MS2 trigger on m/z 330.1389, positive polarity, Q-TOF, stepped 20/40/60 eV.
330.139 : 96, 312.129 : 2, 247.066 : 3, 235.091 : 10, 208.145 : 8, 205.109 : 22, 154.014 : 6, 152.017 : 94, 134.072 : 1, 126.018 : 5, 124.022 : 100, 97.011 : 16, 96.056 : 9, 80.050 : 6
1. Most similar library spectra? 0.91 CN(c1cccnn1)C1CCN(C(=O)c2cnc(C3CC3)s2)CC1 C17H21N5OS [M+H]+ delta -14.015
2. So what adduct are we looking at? [M+H]+
3. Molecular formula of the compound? C16H19N5OS
4. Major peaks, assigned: 235.091 C12H15N2OS+; 205.109 C10H13N4O+; 152.017 C7H6NOS+; 124.022 C6H6NS+; 96.056 C4H6N3+; 80.050 C5H6N+
5. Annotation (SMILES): O=C(c1cnc(C2CC2)s1)N1CCC(Nc2cccnn2)CC1
6. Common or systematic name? N-[1-(2-cyclopropyl-1,3-thiazole-5-carbonyl)piperidin-4-yl]pyridazin-3-amine
